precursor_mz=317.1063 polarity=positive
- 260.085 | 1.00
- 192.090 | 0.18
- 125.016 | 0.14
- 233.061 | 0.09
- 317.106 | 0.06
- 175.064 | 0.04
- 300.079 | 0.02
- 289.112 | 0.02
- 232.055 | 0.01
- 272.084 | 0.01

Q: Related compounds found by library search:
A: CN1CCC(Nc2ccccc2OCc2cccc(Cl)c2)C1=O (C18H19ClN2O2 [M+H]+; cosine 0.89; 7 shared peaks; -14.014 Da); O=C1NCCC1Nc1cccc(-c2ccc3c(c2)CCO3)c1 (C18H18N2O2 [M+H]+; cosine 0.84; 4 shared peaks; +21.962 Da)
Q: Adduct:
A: [M+H]+
Q: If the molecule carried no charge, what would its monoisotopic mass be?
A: 316.0979
Q: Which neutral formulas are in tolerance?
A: C10H16F4N4OS (+2.9 ppm), C17H17ClN2O2 (+3.7 ppm), C12H23ClFO4P (-5.2 ppm); 58 CHNOPSFCl formulas within 10 ppm
Q: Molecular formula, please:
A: C17H17ClN2O2
Q: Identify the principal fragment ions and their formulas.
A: 260.085 C15H15ClNO+; 192.090 C10H12N2O2+; 125.016 C7H6Cl+
Q: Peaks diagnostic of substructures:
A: 125.016 = chlorobenzyl
Q: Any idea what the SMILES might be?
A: O=C1NCCC1Nc1ccccc1OCc1cccc(Cl)c1
Q: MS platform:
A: Bruker timsTOF Pro 2
Q: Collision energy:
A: 20 eV
Q: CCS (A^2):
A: 169.8
